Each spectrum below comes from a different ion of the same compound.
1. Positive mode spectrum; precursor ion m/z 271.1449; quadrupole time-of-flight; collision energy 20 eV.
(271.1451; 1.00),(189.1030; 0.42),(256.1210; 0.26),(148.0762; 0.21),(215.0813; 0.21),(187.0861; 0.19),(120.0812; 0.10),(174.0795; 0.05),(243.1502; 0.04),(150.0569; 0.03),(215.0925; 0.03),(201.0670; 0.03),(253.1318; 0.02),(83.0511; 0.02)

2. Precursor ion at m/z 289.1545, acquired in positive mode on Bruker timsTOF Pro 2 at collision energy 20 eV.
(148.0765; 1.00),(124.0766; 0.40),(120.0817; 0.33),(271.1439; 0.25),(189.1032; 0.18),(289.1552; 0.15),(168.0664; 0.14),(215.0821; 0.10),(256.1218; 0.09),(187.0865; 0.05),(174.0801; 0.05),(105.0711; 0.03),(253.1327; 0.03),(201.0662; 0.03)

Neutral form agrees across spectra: 288.1482 from 271.1449 as [M+H-H2O]+, 288.1472 from 289.1545 as [M+H]+.
- Candidate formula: C16H20N2O3
- Main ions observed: from the [M+H-H2O]+ precursor, 256.1210 C15H16N2O2+, 215.0813 C12H11N2O2+, 189.1030 C11H13N2O+, 187.0861 C11H11N2O+, 148.0762 C9H10NO+
- Which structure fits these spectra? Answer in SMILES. Cc1ccc(NC(=O)c2cc(CCC(C)O)on2)c(C)c1
